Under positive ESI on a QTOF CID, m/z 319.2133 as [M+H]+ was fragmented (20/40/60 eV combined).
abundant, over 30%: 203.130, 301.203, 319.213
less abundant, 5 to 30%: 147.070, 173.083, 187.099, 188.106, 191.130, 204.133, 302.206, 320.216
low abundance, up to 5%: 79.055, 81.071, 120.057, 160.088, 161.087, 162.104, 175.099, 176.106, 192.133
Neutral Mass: 318.2056
Precursor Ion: C17H27N4O2+
Fragments: 301.203 C17H25N4O+; 203.130 C11H15N4+; 191.130 C10H15N4+; 187.099 C10H11N4+; 175.099 C9H11N4+; 173.083 C9H9N4+; 120.057 C6H6N3+; 81.071 C6H9+
Neutral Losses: H2O (water) to 301.203
Formula: C17H26N4O2
Rdbe: 7
Groups: alcohol, aniline nitrogen, pyrazole
Smiles: CC(C)(C)c1cc2c(NCCC3(O)CCOCC3)nccn2n1
Name: 4-[2-({2-tert-butylpyrazolo[1,5-a]pyrazin-4-yl}amino)ethyl]oxan-4-ol
